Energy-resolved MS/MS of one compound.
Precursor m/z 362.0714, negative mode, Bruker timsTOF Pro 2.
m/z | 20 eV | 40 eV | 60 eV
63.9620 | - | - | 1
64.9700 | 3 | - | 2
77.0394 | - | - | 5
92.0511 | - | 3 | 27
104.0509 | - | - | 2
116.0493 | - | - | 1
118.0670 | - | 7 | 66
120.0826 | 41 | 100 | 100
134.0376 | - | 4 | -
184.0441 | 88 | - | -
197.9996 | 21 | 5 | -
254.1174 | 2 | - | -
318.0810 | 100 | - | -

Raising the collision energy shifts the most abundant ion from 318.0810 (C16H16NO4S-) to 120.0826 (C8H10N-).
1. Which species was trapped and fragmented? [M-H]-
2. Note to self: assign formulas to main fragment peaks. 318.0810 C16H16NO4S-; 184.0441 C8H10NO2S-; 120.0826 C8H10N-; 118.0670 C8H8N-; 92.0511 C6H6N-
3. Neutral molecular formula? C17H17NO6S
4. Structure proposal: CCN(c1ccccc1)S(=O)(=O)c1cc2c(c(C(=O)O)c1)OCCO2
